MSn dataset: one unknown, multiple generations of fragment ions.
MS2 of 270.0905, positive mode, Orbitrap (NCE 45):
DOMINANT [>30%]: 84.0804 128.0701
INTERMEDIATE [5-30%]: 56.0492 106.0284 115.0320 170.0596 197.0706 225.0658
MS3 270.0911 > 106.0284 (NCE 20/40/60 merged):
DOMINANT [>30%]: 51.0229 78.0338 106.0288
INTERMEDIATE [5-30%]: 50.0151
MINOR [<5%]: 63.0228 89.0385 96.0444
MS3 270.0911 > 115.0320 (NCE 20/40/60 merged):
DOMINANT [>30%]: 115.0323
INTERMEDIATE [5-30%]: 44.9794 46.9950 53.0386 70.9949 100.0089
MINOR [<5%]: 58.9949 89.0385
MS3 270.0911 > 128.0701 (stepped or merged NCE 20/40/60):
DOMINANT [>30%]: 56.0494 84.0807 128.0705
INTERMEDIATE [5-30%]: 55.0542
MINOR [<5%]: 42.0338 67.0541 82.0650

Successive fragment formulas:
C11H16N3O3S+ -(C5H12N2O2S)-> C6H4NO+
C11H16N3O3S+ -(C7H9NO3)-> C4H7N2S+
C11H16N3O3S+ -(C5H6N2OS)-> C6H10NO2+
Q: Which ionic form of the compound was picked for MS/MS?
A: [M+H]+
Q: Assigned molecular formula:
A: C11H15N3O3S
Q: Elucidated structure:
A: CCc1nnsc1C(=O)N1CCCC(C(=O)O)C1
